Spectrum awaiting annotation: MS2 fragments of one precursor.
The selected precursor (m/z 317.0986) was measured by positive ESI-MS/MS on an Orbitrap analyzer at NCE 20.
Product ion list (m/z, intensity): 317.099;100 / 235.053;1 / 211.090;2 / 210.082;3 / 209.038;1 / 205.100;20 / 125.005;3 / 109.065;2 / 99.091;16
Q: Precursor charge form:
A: [M+H]+
Q: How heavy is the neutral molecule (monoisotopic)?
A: 316.0915
Q: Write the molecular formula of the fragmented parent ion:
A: C13H21N2O3S2+
Q: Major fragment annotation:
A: 210.082 C10H14N2OS+, 205.100 C8H17N2O2S+, 99.091 C5H11N2+
Q: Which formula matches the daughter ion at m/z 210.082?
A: C10H14N2OS+
Q: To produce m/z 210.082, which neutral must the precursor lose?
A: C3H7O2S
Q: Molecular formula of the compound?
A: C13H20N2O3S2
Q: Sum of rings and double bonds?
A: 5
Q: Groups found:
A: ketone; tertiary amine; sulfonamide; piperazine; thiophene
Q: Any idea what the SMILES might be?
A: CCCS(=O)(=O)N1CCN(CC(=O)c2cccs2)CC1
